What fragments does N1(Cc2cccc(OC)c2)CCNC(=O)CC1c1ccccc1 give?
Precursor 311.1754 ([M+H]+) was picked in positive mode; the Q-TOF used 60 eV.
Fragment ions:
mz,intensity,formula
65.0386,8,C5H5+
77.0385,51,C6H5+
78.0461,26,C6H6+
91.0545,100,C7H7+
103.0545,99,C8H7+
106.0418,14,C7H6O+
121.0652,79,C8H9O+
131.0494,35,C9H7O+
Ion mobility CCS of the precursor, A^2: 176.2
